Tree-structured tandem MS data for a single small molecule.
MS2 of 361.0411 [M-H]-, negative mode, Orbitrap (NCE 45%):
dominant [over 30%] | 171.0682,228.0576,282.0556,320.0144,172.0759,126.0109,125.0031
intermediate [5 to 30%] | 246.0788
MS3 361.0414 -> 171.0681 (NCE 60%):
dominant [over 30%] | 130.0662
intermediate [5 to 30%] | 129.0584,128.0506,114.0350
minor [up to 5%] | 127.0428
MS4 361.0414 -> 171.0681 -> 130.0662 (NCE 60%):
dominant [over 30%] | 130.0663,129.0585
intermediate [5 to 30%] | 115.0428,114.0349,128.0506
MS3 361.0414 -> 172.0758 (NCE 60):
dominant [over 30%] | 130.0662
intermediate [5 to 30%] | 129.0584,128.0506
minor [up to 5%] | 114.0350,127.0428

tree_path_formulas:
C17H14ClN2O3S- -(C6H5ClNO2S)-> C11H9NO- -(C2HO)-> C9H8N-
C17H14ClN2O3S- -(C6H4ClNO2S)-> C11H10NO-
FORMULA: C17H15ClN2O3S
SMILES: Cc1noc(C)c1-c1ccc(S(=O)(=O)Nc2ccc(Cl)cc2)cc1
NAME: N-(4-CHLOROPHENYL)-4-(3,5-DIMETHYL-1,2-OXAZOL-4-YL)BENZENE-1-SULFONAMIDE
